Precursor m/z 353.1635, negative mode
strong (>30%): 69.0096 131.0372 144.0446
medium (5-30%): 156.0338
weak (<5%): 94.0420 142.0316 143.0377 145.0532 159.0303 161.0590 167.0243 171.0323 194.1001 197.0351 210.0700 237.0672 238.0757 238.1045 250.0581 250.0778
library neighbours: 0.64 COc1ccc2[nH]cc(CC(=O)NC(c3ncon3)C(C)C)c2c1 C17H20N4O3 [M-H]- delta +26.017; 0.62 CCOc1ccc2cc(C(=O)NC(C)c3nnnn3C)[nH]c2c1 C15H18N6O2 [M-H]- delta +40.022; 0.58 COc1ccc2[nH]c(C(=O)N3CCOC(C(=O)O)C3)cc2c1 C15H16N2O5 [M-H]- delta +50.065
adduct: [M-H]-
formula: C19H22N4O3
fragments: 156.0338 C9H4N2O-, 69.0096 C2HN2O-
smiles: COc1ccc2[nH]cc(CC(=O)N3CCCCCC3c3ncon3)c2c1
instrument: Bruker timsTOF Pro 2
collision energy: 60 eV
ccs: 181.5
